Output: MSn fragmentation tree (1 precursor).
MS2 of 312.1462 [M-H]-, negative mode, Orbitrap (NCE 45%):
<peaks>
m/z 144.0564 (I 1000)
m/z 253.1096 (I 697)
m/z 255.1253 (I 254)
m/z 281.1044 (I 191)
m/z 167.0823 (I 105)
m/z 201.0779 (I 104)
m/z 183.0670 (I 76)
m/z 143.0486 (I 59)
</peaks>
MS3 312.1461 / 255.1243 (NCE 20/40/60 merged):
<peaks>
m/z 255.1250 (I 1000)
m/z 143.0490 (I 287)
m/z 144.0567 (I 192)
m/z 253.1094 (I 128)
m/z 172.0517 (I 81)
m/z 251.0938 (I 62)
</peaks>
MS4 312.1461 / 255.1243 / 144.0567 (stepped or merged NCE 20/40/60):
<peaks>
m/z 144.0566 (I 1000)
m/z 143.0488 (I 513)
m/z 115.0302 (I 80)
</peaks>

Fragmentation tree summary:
C16H18N5O2-, minus C2H3NO gives C14H15N4O-, minus C6H9NO gives C8H6N3-
Q: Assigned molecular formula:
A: C16H19N5O2
Q: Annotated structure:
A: CNC(=O)C1CCCCN1C(=O)c1cccc(-c2ncn[nH]2)c1
